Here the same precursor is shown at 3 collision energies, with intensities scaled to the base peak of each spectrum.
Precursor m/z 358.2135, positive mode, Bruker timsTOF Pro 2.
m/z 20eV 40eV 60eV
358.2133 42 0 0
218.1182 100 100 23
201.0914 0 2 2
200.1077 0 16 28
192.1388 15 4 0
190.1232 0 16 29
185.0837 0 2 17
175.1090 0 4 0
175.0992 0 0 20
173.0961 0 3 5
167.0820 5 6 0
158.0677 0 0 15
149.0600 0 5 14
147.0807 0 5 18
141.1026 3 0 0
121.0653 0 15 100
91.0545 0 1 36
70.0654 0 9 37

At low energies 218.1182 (C13H16NO2+) dominates the spectrum; 121.0653 (C8H9O+) does so at high energies.
Question: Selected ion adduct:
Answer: [M+H]+
Question: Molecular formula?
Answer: C20H27N3O3
Question: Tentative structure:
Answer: C1CCN(C(=O)NC2CCN(C3CC3)C2=O)C1Cc1cccc(OC)c1
